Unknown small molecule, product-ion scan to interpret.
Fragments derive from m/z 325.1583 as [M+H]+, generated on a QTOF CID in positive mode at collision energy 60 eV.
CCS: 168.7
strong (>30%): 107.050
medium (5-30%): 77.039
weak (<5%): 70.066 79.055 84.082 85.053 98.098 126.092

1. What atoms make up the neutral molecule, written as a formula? C16H24N2O3S
2. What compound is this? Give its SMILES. CS(=O)(=O)c1ccc(CNCC2CN(C3CC3)CCO2)cc1
3. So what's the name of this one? [(4-cyclopropylmorpholin-2-yl)methyl][(4-methanesulfonylphenyl)methyl]amine
